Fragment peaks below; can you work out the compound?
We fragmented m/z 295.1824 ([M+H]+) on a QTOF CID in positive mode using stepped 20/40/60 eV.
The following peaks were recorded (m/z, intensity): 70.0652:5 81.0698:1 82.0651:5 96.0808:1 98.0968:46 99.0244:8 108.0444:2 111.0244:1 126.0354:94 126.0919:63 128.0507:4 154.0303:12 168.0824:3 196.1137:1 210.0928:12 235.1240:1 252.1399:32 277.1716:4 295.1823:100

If [M+H]+ is correct, the neutral compound is 295.1824 - 1.0073 = 294.1751 Da.
Against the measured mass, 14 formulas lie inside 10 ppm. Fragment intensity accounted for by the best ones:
C16H23FN2O2 +2.6 ppm, 100%
C11H24ClFN6 +5.5 ppm, 52%
C19H22N2O +6.5 ppm, 42%
C9H20F2N8O +7.9 ppm, 46%
C11H26N4O3S +8.7 ppm, 42%
Peak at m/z 277.1716: consistent with C16H22FN2O+ from C16H23FN2O2, impossible for C11H24ClFN6.
Best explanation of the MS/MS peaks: C16H23FN2O2 (+2.6 ppm, RDBE 6).
Product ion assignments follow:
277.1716 C16H22FN2O+, loss of water (H2O)
252.1399 C14H19FNO2+, loss of C2H5N
210.0928 C11H13FNO2+, loss of C5H11N
154.0303 C7H5FNO2+, loss of C9H19N
126.0919 C7H12NO+, loss of C9H12FNO
126.0354 C6H5FNO+, loss of C10H19NO
98.0968 C6H12N+, loss of C10H12FNO2
82.0651 C5H8N+, loss of C11H16FNO2
70.0652 C4H8N+, loss of C12H16FNO2
Rough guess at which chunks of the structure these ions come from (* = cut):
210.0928 *C(*)C(=O)Nc1ccc(OC(C)C)cc1F
154.0303 *Oc1ccc(NC(*)=O)c(F)c1
126.0919 *C(=O)C1CCCNC1C
126.0354 *Nc1ccc(O*)cc1F
These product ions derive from CC(C)Oc1ccc(NC(=O)C2CCCNC2C)c(F)c1, molecular formula C16H23FN2O2.
